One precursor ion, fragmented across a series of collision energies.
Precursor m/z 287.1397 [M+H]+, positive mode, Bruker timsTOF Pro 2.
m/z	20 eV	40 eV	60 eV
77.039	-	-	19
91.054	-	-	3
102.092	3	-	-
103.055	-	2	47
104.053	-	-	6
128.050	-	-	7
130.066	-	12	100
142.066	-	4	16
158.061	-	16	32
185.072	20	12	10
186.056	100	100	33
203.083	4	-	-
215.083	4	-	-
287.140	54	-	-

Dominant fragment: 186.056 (C11H8NO2+) at low energy, 130.066 (C9H8N+) at high energy.
fragments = 186.056 C11H8NO2+; 185.072 C11H9N2O+; 158.061 C10H8NO+; 142.066 C10H8N+; 130.066 C9H8N+; 77.039 C6H5+
formula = C16H18N2O3
smiles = c1(C(=O)NC2CCOCC2)cnc2c(C)cccc2c1O
name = 4-hydroxy-8-methyl-N-(oxan-4-yl)quinoline-3-carboxamide
